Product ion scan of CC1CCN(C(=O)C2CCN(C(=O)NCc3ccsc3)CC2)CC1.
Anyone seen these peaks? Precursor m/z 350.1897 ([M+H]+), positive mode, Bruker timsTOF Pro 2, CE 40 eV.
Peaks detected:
83.085:9[C6H11+] 84.082:5[C5H10N+] 97.011:42[C5H5S+] 100.112:29[C6H14N+] 112.076:11[C6H10NO+] 126.092:39[C7H12NO+] 194.154:100[C12H20NO+] 237.160:43[C13H21N2O2+]
CCS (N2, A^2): 183.8
